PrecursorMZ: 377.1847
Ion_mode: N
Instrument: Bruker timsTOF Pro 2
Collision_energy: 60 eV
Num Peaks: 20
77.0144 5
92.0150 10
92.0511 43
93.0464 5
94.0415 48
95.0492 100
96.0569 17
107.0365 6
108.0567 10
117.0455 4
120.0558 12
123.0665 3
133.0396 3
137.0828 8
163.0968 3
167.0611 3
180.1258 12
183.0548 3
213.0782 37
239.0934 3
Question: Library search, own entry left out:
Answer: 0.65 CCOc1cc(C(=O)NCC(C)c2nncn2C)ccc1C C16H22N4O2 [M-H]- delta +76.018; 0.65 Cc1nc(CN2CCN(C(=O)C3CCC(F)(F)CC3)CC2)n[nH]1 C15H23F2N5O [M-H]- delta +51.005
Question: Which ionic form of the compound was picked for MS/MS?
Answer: [M-H]-
Question: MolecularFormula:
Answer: C19H22N8O
Question: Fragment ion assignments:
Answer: 213.0782 C11H9N4O-; 180.1258 C8H14N5-; 120.0558 C6H6N3-; 108.0567 C5H6N3-; 96.0569 C4H6N3-; 94.0415 C4H4N3-; 92.0511 C6H6N-; 92.0150 C5H2NO-
Question: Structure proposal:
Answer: Cc1nc(CN2CCN(c3ccc(C(=O)Nc4ccccc4)nn3)CC2)n[nH]1
Question: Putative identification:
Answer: 6-{4-[(5-methyl-1H-1,2,4-triazol-3-yl)methyl]piperazin-1-yl}-N-phenylpyridazine-3-carboxamide
